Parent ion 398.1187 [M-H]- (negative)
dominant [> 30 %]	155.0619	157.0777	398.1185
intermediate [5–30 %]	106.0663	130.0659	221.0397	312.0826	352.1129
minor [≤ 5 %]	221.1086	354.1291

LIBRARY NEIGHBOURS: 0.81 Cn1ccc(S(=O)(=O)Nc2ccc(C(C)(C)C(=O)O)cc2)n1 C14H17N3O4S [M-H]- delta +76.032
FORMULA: C20H21N3O4S
PRECURSOR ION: C20H20N3O4S-
FRAGMENTS: 352.1129 C19H18N3O2S-; 312.0826 C16H14N3O2S-; 157.0777 C10H9N2-; 155.0619 C10H7N2-; 130.0659 C9H8N-
GROUPS: carboxylic acid, aniline nitrogen, sulfonamide, benzene ring, pyrazole
SMILES: Cc1ccc(-n2cc(S(=O)(=O)Nc3ccc(C(C)(C)C(=O)O)cc3)cn2)cc1
NAME: 2-methyl-2-{4-[1-(4-methylphenyl)-1H-pyrazole-4-sulfonamido]phenyl}propanoic acid
INSTRUMENT: Bruker timsTOF Pro 2
COLLISION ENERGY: stepped 20/40/60 eV
CCS: 202.4
